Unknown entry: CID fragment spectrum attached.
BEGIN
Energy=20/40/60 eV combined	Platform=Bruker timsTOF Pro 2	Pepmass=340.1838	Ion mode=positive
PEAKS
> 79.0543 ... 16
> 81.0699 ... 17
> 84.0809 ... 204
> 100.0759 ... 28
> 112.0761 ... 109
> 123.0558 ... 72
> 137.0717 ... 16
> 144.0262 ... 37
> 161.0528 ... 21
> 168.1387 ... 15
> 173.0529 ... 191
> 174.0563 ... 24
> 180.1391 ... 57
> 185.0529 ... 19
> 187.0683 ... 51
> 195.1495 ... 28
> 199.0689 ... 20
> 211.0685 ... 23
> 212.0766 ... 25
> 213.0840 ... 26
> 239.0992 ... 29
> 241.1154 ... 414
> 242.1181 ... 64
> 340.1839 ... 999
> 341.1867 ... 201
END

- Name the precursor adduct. [M+H]+
- What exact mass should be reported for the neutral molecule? 339.1758
- Determine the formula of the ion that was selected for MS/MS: C17H24F2N3O2+
- What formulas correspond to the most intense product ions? 241.1154 C12H15F2N2O+; 187.0683 C8H9F2N2O+; 173.0529 C7H7F2N2O+; 144.0262 C6H4F2NO+; 123.0558 C6H7N2O+; 112.0761 C6H10NO+; 84.0809 C5H10N+
- m/z 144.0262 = C6H4F2NO+
- Identify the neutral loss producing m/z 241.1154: C5H9NO
- Which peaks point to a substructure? 84.0809 = tetrahydropyridinium (piperidine type)
- What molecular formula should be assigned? C17H23F2N3O2
- Sum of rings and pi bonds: 7
- Which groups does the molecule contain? lactam; aniline nitrogen; pyridine; piperidine
- Structure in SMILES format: O=C1CCCCN1CC1CCN(c2ccc(OC(F)F)cn2)CC1
